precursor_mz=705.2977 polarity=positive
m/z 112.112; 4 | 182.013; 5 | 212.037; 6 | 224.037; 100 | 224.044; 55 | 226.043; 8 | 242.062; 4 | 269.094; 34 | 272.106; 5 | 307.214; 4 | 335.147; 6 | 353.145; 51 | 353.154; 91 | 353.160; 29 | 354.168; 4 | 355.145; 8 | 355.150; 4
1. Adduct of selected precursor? [2M+H]+
2. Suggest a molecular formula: C17H24N2O4S
3. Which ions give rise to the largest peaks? 269.094 C12H17N2O3S+, 224.037 C10H10NO3S+, 212.037 C9H10NO3S+, 112.112 C7H14N+
4. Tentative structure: CCN(CC1CCCO1)C(=O)c1ccc(S(=O)(=O)NC2CC2)cc1
5. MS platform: Bruker timsTOF Pro 2
6. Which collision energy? 60 eV
7. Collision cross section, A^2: 263.3
